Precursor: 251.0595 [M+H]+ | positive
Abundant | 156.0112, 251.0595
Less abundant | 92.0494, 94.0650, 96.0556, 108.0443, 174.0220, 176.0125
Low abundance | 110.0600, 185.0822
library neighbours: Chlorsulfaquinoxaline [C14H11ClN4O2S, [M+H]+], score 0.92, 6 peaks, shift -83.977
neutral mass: 250.0524
candidate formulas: C10H10N4O2S (-0.9 ppm), C10H16ClO3P (-1.3 ppm), C11H16Cl2O2 (-2.0 ppm), C6H13ClF2N2O4 (-3.9 ppm); 15 CHNOPSFCl formulas within 5 ppm
formula: C10H10N4O2S
precursor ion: C10H11N4O2S+
fragments: 156.0112 C6H6NO2S+, 96.0556 C4H6N3+, 94.0650 C6H8N+, 92.0494 C6H6N+
class: Benzenoids > Benzene and substituted derivatives > Benzenesulfonamides
groups: aniline nitrogen; sulfonamide; benzene ring; pyrimidine
name: sulfadiazine
smiles: c1(NS(=O)(=O)c2ccc(N)cc2)ncccn1
instrument: Orbitrap ID-X
collision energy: NCE 20%
